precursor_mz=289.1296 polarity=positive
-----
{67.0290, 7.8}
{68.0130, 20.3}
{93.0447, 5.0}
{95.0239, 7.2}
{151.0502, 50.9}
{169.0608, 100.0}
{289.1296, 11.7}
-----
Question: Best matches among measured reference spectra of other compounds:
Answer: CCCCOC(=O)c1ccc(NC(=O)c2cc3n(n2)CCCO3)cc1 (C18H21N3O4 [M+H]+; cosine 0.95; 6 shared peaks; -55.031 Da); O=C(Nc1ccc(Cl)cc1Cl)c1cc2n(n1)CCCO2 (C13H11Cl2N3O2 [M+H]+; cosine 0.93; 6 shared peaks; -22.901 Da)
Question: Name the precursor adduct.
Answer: [M+H]+
Question: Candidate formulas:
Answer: C14H16N4O3 (+0.3 ppm), C10H21FO8 (+1.0 ppm), C9H17ClN8O (+3.3 ppm), C13H20O7 (+4.9 ppm); 15 CHNOPSFCl formulas within 5 ppm
Question: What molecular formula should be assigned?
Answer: C14H16N4O3
Question: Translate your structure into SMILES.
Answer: COc1ncccc1N(C)C(=O)c1cc2n(n1)CCCO2
Question: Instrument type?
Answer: Orbitrap ID-X, MSn scans merged into one pseudo-MS2
Question: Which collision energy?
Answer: stepped or merged NCE 20/30/40/60
